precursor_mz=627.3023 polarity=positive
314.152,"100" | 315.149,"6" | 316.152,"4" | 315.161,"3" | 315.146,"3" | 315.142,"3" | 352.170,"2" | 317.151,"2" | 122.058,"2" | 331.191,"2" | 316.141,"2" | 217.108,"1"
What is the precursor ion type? [2M+H]+
Determine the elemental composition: C14H23N3O3S
Assigned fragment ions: 314.152 C14H24N3O3S+
Structure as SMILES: Cn1ccc(CN2CCCCC2CNS(C)(=O)=O)cc1=O
Which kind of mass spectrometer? Bruker timsTOF Pro 2
Collision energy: 40 eV
Collision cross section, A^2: 230.3
